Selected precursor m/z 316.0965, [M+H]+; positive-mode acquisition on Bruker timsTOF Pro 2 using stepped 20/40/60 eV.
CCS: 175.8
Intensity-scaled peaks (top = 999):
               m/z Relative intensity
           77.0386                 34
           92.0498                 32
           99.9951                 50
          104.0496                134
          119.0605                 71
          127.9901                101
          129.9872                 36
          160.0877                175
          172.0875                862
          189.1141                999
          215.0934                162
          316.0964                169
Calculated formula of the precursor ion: C15H15ClN5O+
What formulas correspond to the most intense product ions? 215.0934 C11H11N4O+; 189.1141 C10H13N4+; 172.0875 C10H10N3+; 160.0877 C9H10N3+; 127.9901 C5H3ClNO+
Note: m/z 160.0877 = C9H10N3+
What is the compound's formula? C15H14ClN5O
Which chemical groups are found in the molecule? amide; benzene ring; aryl chloride
Candidate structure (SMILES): O=C(NCCc1nc(-c2ccccc2)n[nH]1)c1cc(Cl)c[nH]1
